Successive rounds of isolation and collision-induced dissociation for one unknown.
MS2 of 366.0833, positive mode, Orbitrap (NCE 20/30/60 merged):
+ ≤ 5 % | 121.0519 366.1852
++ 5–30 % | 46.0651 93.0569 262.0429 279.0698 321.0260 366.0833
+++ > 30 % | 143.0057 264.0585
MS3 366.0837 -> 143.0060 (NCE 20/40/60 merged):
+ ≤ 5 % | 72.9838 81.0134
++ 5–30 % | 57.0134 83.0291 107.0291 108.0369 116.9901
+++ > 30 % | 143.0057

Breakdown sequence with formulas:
C17H18ClFN3OS+ -(C10H13N3OS)-> C7H5ClF+
1. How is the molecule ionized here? [M+H]+
2. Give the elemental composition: C17H17ClFN3OS
3. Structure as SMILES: CCNC(=S)NN=Cc1cccc(OCc2c(F)cccc2Cl)c1
